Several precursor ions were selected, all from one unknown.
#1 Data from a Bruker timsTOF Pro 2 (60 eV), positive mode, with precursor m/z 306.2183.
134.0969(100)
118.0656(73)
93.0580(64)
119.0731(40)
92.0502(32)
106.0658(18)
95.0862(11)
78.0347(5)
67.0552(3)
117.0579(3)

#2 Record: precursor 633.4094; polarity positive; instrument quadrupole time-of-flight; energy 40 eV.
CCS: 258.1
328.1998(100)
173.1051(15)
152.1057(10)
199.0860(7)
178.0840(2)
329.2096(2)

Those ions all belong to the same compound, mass 305.2110 from 306.2183 as [M+H]+; 305.2101 from 633.4094 as [2M+Na]+.
FORMULA	C17H27N3O2
FRAGMENTS	from the [2M+Na]+ precursor, 328.1998 C17H27N3NaO2+, 199.0860 C12H11N2O+, 173.1051 C9H14N2Na+, 152.1057 C7H15NNaO+
NAME	3-[2-(hydroxymethyl)cyclohexyl]-1-[2-methyl-1-(pyridin-2-yl)propyl]urea
SMILES	CC(C)C(NC(=O)NC1CCCCC1CO)c1ccccn1
